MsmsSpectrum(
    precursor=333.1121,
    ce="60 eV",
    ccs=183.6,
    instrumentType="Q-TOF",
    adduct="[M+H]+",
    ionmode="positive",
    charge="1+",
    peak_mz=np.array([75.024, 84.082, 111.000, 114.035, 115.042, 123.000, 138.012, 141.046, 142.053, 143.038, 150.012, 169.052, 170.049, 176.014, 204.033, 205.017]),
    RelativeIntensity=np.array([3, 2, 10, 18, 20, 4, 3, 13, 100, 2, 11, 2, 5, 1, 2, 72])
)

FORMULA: C16H17ClN4O2
SMILES: O=C1CCCC(CNC(=O)c2ccn(-c3ccccc3Cl)n2)N1
